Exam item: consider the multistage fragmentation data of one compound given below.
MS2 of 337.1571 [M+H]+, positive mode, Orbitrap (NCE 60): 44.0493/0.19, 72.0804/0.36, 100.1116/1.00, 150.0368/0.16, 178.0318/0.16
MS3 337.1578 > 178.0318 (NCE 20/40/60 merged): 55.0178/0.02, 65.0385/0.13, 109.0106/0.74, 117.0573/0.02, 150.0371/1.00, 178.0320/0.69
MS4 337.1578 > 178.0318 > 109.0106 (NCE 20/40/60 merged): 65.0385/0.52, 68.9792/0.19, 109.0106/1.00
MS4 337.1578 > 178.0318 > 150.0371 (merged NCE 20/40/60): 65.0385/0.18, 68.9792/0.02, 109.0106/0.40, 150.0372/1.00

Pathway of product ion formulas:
C17H25N2O3S+ -(C8H17NO2)-> C9H8NOS+ -(C3H3NO)-> C6H5S+
C17H25N2O3S+ -(C8H17NO2)-> C9H8NOS+ -(CO)-> C8H8NS+
Chemical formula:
C17H24N2O3S
Best-matching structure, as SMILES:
c1ccc2c(c1)SC(C)(CC(=O)OCCN(CC)CC)C(=O)N2
What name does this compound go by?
2-(diethylamino)ethyl (2-methyl-3-oxo-3,4-dihydro-2H-1,4-benzothiazin-2-yl)acetate
